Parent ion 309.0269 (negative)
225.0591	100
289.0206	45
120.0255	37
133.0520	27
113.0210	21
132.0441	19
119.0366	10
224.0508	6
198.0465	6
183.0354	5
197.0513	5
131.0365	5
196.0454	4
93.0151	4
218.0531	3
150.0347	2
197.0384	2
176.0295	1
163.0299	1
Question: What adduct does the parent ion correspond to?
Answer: [M-H]-
Question: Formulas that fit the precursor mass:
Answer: C10H2F4N8 (+1.0 ppm), C12H8F2N4O2S (+1.8 ppm), C17H11ClN2S (+3.3 ppm), C8H8F2N4O7 (-6.2 ppm), C11H10N4O5S (-9.7 ppm); 86 CHNOPSFCl formulas within 10 ppm
Question: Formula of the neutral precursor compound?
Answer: C12H8F2N4O2S
Question: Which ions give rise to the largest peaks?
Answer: 289.0206 C12H6FN4O2S-; 133.0520 C6H5N4-; 131.0365 C6H3N4-; 113.0210 C6H3F2-; 93.0151 C6H2F-
Question: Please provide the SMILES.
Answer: O=S(=O)(Nc1ccc2nncn2c1)c1ccc(F)cc1F
Question: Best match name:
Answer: 2,4-difluoro-N-{[1,2,4]triazolo[4,3-a]pyridin-6-yl}benzene-1-sulfonamide
Question: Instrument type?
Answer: Bruker timsTOF Pro 2
Question: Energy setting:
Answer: 40 eV
Question: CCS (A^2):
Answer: 161.7
